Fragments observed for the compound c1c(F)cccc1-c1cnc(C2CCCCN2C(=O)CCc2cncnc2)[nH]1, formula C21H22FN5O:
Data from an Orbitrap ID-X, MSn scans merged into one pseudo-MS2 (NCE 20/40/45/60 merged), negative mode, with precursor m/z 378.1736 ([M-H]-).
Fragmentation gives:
big peaks (>30%): 244.1254 | mid-size peaks (5-30%): 227.0988 / 378.1733 / 161.0520 / 200.0755 / 41.9983 / 134.0413 / 174.0598 / 187.0677 | small peaks (<5%): 150.0670 / 186.0473 / 211.0676
